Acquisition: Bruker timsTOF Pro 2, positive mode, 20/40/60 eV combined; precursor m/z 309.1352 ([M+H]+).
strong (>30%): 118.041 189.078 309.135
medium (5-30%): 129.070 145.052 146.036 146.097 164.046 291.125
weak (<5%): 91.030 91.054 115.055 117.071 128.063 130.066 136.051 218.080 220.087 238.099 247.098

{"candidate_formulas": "C8H18FN8O2P (+1.6 ppm), C17H16N4O2 (+1.9 ppm), C17H24OS2 (+3.5 ppm); 37 CHNOPSFCl formulas within 10 ppm", "formula": "C17H16N4O2", "neutral_losses": "H2O (water) to 291.125", "diagnostic_ions": "91.054 = benzyl/tropylium", "smiles": "O1CCN(C(=O)c2ccc3nc[nH]c3n2)CC1c1ccccc1"}
